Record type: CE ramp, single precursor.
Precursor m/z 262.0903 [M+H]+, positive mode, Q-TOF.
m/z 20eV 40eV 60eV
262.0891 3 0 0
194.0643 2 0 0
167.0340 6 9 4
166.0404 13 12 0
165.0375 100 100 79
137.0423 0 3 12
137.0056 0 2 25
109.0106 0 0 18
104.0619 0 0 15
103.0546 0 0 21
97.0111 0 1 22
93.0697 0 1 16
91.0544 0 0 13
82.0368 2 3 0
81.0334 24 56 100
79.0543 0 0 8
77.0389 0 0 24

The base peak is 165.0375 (C9H9OS+) when the collision energy is low and 81.0334 (C5H5O+) when it is high.
fragments	165.0375 C9H9OS+, 137.0423 C8H9S+, 137.0056 C7H5OS+, 109.0106 C6H5S+, 97.0111 C5H5S+, 81.0334 C5H5O+
formula	C14H15NO2S
smiles	c1ccc(CNC(=O)c2cc3c(s2)CCCC3)o1
